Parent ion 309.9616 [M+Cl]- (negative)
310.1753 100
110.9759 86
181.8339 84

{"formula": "C8H10IN3", "class": "Benzenoids > Benzene and substituted derivatives > Halobenzenes", "smiles": "NC(N)=NCc1cccc(I)c1", "name": "Iobenguane", "instrument": "Orbitrap ID-X", "collision_energy": "merged NCE 15/20/60"}
